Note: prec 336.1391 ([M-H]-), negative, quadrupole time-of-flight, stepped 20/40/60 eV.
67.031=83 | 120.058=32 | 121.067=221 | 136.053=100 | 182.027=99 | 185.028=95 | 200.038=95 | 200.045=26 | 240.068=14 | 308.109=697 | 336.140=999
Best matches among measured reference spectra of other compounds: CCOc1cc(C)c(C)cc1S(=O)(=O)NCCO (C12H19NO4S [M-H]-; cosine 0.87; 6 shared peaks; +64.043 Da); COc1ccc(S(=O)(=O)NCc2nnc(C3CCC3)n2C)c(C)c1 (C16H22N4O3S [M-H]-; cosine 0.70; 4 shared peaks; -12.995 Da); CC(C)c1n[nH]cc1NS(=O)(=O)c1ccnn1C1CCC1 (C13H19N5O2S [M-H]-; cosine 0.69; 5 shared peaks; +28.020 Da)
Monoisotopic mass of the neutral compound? 337.1460
Predicted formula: C16H23N3O3S
Annotate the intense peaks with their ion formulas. 308.109 C14H18N3O3S-; 200.038 C8H10NO3S-; 185.028 C8H9O3S-; 182.027 C8H8NO2S-; 121.067 C8H9O-
Exam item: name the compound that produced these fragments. 2-ethoxy-N-[3-(1H-imidazol-1-yl)propyl]-4,5-dimethylbenzene-1-sulfonamide
Structure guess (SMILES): CCOc1cc(C)c(C)cc1S(=O)(=O)NCCCn1ccnc1
